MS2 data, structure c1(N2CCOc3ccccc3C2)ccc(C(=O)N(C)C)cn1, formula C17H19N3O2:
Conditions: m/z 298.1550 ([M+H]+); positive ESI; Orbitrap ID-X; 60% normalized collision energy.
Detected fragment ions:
abundant (above 30% of base peak) at m/z 149.071 [C8H9N2O+].
less abundant (5-30%) at m/z 72.044 [C3H6NO+] / 78.034 [C5H4N+] / 106.028 [C6H4NO+] / 119.060 [C7H7N2+] / 121.076 [C7H9N2+] / 137.071 [C7H9N2O+] / 147.055 [C8H7N2O+] / 192.113 [C10H14N3O+].
low abundance (below 5%) at m/z 94.065 [C6H8N+] / 122.060 [C7H8NO+] / 190.097 [C10H12N3O+].
